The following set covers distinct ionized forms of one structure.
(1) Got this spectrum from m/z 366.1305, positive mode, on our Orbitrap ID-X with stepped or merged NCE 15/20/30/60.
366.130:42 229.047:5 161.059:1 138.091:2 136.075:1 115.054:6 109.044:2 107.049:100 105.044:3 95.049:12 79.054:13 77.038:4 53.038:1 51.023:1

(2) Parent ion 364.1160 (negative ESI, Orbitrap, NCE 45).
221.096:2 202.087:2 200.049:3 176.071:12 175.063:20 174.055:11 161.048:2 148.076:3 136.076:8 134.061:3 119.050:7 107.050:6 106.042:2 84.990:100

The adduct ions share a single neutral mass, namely 365.1232 from 366.1305 as [M+H]+; 365.1233 from 364.1160 as [M-H]-.
1. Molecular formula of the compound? C19H18F3NO3
2. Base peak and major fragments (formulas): from the [M-H]- precursor, 176.071 C10H10NO2-, 175.063 C10H9NO2-, 174.055 C10H8NO2-, 136.076 C8H10NO-, 84.990 CF3O-
3. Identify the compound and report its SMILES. CN(Cc1cccc(O)c1)C(=O)C1CC1c1ccccc1OC(F)(F)F
